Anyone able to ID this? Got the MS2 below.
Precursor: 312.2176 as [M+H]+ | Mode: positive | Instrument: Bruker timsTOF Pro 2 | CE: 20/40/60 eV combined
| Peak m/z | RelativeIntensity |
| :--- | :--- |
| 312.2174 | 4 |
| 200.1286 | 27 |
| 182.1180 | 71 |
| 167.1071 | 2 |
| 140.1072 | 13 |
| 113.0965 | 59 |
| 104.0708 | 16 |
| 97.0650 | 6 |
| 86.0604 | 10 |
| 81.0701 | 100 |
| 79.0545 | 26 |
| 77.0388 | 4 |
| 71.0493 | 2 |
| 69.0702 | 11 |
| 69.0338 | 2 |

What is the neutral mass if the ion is [M+H]+? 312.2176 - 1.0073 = 311.2103 Da.
10 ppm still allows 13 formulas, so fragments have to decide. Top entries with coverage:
C17H29NO4 +2.1 ppm, 100%
C18H25N5 -2.2 ppm, 41%
C15H26FN5O -5.8 ppm, 67%
Note: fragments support C17H29NO4 best. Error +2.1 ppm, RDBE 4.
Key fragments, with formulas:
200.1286 C10H18NO3+, loss of C7H12O
182.1180 C10H16NO2+, loss of C7H14O2
140.1072 C8H14NO+, loss of C9H16O3
113.0965 C7H13O+, loss of C10H17NO3
104.0708 C4H10NO2+, loss of C13H20O2
81.0701 C6H9+, loss of C11H21NO4
79.0545 C6H7+, loss of C11H23NO4
Fragment-to-structure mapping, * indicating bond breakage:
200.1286 *OC(=O)CC(C)NC(=O)C1CCCC1
182.1180 *C(=O)CC(C)NC(=O)C1CCCC1
140.1072 *C(C)NC(=O)C1CCCC1
113.0965 *C1CCCC(OC)C1
Taken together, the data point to COC1CCCC(OC(=O)CC(C)NC(=O)C2CCCC2)C1 (C17H29NO4).
